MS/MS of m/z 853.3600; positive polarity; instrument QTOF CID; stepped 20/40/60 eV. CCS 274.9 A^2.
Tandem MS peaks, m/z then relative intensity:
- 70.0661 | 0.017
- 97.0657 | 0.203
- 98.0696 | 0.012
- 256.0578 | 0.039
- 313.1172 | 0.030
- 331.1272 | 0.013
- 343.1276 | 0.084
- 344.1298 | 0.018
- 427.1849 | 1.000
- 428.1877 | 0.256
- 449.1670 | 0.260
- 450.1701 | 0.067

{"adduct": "[2M+H]+", "formula": "C21H25F3N2O4", "smiles": "CC1CN(C(=O)c2cc(N3CCCC3=O)cc(C(F)(F)F)c2)CC2(CCCOC2)O1"}
